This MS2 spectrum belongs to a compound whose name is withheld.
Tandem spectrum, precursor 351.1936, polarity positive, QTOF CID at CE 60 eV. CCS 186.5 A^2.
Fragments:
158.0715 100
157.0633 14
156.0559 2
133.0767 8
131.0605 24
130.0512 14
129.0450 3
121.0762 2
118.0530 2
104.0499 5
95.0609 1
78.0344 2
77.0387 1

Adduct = [M+H]+
Formula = C19H22N6O
Smiles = CN1C(=O)CCC(CNc2ccnc3ccncc23)C1c1cnn(C)c1
